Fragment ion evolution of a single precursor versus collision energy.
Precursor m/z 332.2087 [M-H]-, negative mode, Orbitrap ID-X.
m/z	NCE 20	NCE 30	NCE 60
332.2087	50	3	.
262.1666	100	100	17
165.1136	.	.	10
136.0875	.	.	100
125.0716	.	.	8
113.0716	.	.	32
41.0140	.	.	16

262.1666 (C13H20N5O-) is most intense at low collision energy but is overtaken by 136.0875 (C7H10N3-) at high collision energy.
1. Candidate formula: C17H27N5O2
2. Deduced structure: CCCC(=O)N1CCCC1C(=O)NCc1nnc2n1CCCCC2
